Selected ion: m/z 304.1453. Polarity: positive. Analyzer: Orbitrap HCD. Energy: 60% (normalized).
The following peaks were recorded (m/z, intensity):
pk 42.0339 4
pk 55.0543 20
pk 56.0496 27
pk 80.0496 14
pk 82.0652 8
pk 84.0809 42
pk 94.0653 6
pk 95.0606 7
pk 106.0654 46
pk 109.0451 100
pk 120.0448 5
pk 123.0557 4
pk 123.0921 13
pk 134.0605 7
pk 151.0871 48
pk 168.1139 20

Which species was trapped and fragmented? [M+H]+. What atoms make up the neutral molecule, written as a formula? C16H18FN3O2. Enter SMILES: Nc1cc(C2CCN(C(=O)Cc3cccc(F)c3)CC2)no1. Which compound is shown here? 1-[4-(5-AMINO-1,2-OXAZOL-3-YL)PIPERIDIN-1-YL]-2-(3-FLUOROPHENYL)ETHAN-1-ONE.
